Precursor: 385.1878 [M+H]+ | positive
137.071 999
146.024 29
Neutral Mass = 384.1798
Candidate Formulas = C20H30ClFN2S (+0.8 ppm), C20H24N4O4 (+2.0 ppm), C16H30ClFN2O5 (-5.7 ppm); 85 CHNOPSFCl formulas within 10 ppm
Formula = C20H24N4O4
Smiles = OC(=O)C1CCCCN1C(=O)c1cccc(NC(=O)c2c(C)nn(C)c2C)c1
Instrument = Bruker timsTOF Pro 2
Collision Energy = 60 eV
Ccs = 186.4
